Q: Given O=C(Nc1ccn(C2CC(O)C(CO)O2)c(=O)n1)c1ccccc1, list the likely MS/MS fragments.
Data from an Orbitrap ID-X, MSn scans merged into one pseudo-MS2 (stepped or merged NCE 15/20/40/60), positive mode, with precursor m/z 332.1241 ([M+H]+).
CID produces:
51.0229, 0.26 "C4H3+"; 53.0385, 0.02 "C4H5+"; 77.0385, 0.35 "C6H5+"; 95.0490, 0.20; 105.0334, 1.00 "C7H5O+"; 216.0768, 0.73 "C11H10N3O2+"
